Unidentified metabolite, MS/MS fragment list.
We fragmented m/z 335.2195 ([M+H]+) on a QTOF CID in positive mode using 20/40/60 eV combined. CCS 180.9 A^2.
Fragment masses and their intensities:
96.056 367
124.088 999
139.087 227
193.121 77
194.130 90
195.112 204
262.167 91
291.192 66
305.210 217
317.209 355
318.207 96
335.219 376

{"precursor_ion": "C16H27N6O2+", "formula": "C16H26N6O2", "rdbe": "7", "groups": "methoxy, secondary amine, pyrazole", "smiles": "CCn1nc(C)c(CNC2CCOC2c2cnn(CCOC)c2)n1"}
